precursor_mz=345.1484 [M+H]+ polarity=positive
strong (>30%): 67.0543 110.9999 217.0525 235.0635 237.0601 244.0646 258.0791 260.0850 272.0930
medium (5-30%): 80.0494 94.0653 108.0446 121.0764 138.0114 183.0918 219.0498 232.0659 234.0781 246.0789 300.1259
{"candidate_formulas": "C14H22FN4O3P (-0.7 ppm), C15H24N2O5S (+1.5 ppm), C18H21ClN4O (+2.1 ppm); 70 CHNOPSFCl formulas within 10 ppm", "formula": "C18H21ClN4O", "fragments": "272.0930 C15H15ClN3+, 217.0525 C12H10ClN2+, 67.0543 C5H7+", "smiles": "n1nc(N2CCCC(C(N)=O)C2)c(C)c(C)c1-c1ccc(Cl)cc1", "instrument": "Bruker timsTOF Pro 2", "collision_energy": "60 eV", "ccs": "185.2"}
